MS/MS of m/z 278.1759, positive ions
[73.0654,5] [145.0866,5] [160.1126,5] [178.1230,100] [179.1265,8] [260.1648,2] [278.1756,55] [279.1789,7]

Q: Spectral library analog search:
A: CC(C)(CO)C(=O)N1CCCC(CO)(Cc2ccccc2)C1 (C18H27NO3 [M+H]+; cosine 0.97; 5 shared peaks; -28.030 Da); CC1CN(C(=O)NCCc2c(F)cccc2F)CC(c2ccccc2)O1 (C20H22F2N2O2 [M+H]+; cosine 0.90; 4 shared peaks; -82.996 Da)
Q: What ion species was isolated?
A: [M+H]+
Q: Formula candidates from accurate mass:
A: C16H23NO3 (+3.0 ppm), C14H25F2NS (+3.8 ppm), C11H24ClN5O (+6.1 ppm), C9H20FN7O2 (+8.6 ppm); 9 CHNOPSFCl formulas within 10 ppm
Q: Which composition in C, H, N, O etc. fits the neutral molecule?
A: C16H23NO3
Q: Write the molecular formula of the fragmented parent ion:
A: C16H24NO3+
Q: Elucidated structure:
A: Cc1ccccc1C1CN(C(=O)C(C)(C)CO)CCO1
Q: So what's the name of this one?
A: 3-hydroxy-2,2-dimethyl-1-[2-(2-methylphenyl)morpholin-4-yl]propan-1-one
Q: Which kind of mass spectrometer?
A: Bruker timsTOF Pro 2
Q: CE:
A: 20 eV
Q: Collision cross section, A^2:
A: 167.2
